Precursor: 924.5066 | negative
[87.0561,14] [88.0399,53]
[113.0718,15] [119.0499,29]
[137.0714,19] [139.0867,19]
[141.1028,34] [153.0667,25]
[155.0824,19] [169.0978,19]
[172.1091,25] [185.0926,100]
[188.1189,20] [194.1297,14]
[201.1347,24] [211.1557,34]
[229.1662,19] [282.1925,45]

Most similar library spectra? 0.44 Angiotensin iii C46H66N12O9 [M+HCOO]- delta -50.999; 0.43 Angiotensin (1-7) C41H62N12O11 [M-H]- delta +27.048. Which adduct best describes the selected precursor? [M-H]-. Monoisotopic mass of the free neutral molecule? 925.5134. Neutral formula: C43H67N13O10. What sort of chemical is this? Polypeptides. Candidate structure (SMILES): CCC(C)C(NC(=O)C(Cc1ccc(O)cc1)NC(=O)C(NC(=O)C(CCCN=C(N)N)NC(=O)CNC)C(C)C)C(=O)NC(Cc1cnc[nH]1)C(=O)N1CCCC1C(=O)NC(C)C(=O)O. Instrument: Orbitrap ID-X. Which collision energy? NCE 60.
